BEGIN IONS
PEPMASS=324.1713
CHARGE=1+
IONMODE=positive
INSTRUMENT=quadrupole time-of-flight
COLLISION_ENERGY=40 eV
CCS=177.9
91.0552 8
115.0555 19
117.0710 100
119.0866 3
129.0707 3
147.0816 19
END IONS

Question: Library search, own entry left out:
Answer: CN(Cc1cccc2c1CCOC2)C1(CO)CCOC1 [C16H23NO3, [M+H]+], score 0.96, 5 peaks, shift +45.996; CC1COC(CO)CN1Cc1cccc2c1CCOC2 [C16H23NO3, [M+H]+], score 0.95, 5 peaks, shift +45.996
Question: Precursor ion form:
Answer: [M+H]+
Question: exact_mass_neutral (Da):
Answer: 323.1634
Question: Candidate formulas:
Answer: C16H22FN3O3 (-1.5 ppm), C19H21N3O2 (+2.0 ppm), C12H18FN9O (+6.8 ppm), C15H27ClFNO3 (-7.2 ppm), C16H22F5N (-10.0 ppm); 28 CHNOPSFCl formulas within 10 ppm
Question: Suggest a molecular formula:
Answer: C19H21N3O2
Question: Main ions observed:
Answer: 147.0816 C10H11O+; 119.0866 C9H11+; 117.0710 C9H9+; 115.0555 C9H7+; 91.0552 C7H7+
Question: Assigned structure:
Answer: CCc1nn(Cc2cccc3c2CCOC3)c(=O)c(C#N)c1CC
